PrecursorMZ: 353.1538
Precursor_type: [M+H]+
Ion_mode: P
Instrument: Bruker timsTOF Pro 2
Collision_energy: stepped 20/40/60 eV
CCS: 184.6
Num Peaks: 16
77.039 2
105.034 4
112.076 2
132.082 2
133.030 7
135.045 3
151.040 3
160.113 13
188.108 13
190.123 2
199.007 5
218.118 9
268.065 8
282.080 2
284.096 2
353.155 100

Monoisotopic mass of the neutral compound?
352.1457
Formula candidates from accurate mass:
C17H24N2O4S (+2.4 ppm), C16H27Cl2FN2O (-5.5 ppm), C17H25ClN4S (-6.6 ppm), C12H22F2N6O2S (-7.9 ppm), C21H16N6 (+8.2 ppm); 70 CHNOPSFCl formulas within 10 ppm
Elemental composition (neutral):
C17H24N2O4S
Putative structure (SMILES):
COc1ccc(C(=O)N2CCCCC2)cc1S(=O)(=O)N1CCCC1
